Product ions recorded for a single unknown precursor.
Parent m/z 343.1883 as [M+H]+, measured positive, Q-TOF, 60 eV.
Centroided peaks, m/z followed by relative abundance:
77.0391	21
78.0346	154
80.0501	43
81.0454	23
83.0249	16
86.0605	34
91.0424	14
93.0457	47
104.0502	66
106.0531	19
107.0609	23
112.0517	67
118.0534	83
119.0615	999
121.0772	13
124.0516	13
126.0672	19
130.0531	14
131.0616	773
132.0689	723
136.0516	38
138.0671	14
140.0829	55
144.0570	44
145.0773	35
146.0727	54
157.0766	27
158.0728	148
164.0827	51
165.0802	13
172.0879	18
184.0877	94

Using [M+H]+, the arithmetic 343.1883 - 1.0073 gives 342.1810 Da for M.
46 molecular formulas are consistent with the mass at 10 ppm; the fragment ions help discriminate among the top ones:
C14H23FN6O3 -1.6 ppm, 91%
C17H22N6O2 +1.8 ppm, 100%
C15H27N4O3P -3.1 ppm, 91%
C12H23ClN10 +4.3 ppm, 86%
C14H26N6O2S -8.1 ppm, 94%
Most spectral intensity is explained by C17H22N6O2; it sits at +1.8 ppm with RDBE 10.
Can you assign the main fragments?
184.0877 C11H10N3+, loss of C6H13N3O2
158.0728 C9H8N3+, loss of C8H15N3O2
132.0689 C8H8N2+, loss of C9H15N4O2
131.0616 C8H7N2+, loss of C9H16N4O2
119.0615 C7H7N2+, loss of C10H16N4O2
118.0534 C7H6N2+, loss of C10H17N4O2
78.0346 C5H4N+, loss of C12H19N5O2
Fragments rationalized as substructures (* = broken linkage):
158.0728 *CN(*)Cc1cccc2nccn12
132.0689 *Cc1cccc2nccn12
131.0616 *Cc1cccc2nccn12
119.0615 *c1cccc2nccn12
Note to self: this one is CCn1c(C2CC(OC)CN2Cc2cccc3nccn23)n[nH]c1=O, C17H22N6O2.
